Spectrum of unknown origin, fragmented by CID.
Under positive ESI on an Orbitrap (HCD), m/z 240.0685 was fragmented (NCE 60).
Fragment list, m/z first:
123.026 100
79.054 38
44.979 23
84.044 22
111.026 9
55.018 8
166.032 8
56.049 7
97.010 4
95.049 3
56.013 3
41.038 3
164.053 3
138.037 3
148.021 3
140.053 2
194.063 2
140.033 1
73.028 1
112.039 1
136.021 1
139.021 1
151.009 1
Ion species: [M+H]+. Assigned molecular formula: C11H13NO3S. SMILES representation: C(=O)(CCC(=O)O)N1CCc2sccc2C1. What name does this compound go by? 4-oxo-4-{4H,5H,6H,7H-thieno[3,2-c]pyridin-5-yl}butanoic acid.
